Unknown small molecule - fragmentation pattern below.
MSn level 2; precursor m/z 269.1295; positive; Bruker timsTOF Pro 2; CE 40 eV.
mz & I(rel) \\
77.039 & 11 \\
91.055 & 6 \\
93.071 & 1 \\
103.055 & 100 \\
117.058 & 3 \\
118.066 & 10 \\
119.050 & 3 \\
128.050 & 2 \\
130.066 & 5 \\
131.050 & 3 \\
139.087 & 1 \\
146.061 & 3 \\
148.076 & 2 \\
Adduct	[M+H]+
Formula	C16H16N2O2
Smiles	O=C(Nc1noc2c1CCCC2)C1Cc2ccccc21
